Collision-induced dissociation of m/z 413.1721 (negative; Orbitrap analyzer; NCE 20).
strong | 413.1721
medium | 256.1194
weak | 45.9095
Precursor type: [M-H]-. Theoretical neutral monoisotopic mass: 414.1804. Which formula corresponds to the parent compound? C23H22N6O2. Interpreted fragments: 256.1194 C13H14N5O-. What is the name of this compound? 2-(1H-INDOL-3-YL)-1-{4-[5-(PYRIDIN-4-YL)-1H-PYRAZOLE-3-CARBONYL]PIPERAZIN-1-YL}ETHAN-1-ONE. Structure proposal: O=C(Cc1c[nH]c2ccccc12)N1CCN(C(=O)c2cc(-c3ccncc3)n[nH]2)CC1.
